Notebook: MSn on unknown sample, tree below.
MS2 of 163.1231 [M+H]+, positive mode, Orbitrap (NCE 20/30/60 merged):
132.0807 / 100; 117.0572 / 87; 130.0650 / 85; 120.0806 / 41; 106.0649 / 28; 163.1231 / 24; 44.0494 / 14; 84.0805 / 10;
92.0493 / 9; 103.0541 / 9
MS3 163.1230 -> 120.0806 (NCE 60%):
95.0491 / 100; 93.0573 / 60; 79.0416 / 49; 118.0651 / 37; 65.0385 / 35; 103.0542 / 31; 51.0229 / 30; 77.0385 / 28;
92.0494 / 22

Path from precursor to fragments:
C10H15N2+ -(C2H5N)-> C8H10N+
1. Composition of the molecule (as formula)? C10H14N2
2. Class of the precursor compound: Organoheterocyclic compounds / Pyridines and derivatives
3. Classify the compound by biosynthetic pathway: Alkaloids / Nicotinic acid alkaloids
4. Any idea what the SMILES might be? CNCCC=Cc1cccnc1
5. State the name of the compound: Metanicotine
